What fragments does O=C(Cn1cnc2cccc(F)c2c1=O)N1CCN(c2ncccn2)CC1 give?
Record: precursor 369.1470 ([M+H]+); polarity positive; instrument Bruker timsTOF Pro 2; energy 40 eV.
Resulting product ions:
strong (>30%): 177.0464 [C9H6FN2O+]
medium (5-30%): 122.0716 [C6H8N3+] 147.0357 [C8H4FN2+] 165.1136 [C8H13N4+] 205.0410 [C10H6FN2O2+]
weak (<5%): 148.0200 [C8H3FNO+]
